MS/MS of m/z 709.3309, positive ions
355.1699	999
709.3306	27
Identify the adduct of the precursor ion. [2M+H]+. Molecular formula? C17H26N2O4S. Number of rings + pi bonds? 6. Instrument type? Bruker timsTOF Pro 2. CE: 20 eV. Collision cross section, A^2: 253.5.
